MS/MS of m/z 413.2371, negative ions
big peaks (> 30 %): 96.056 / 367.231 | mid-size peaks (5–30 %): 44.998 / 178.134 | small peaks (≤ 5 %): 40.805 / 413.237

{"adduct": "[M+HCOO]-", "formula": "C19H30F2N4O", "groups": "urea, pyrazole", "smiles": "Cc1cn(C2CCCCC2)nc1NC(=O)NC(C)C1CCC(F)(F)CC1", "instrument": "Orbitrap ID-X", "collision_energy": "NCE 15/20/60 merged"}
